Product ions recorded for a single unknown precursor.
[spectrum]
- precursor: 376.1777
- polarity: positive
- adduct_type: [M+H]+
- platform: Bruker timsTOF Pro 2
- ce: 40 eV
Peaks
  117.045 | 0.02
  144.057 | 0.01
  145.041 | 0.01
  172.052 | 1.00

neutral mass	375.1695
fragments	172.052 C9H6N3O+
formula	C21H21N5O2
name	N-methyl-N-(2-oxo-1-phenylpiperidin-3-yl)-2-(1H-pyrazol-1-yl)pyridine-3-carboxamide
smiles	CN(C(=O)c1cccnc1-n1cccn1)C1CCCN(c2ccccc2)C1=O
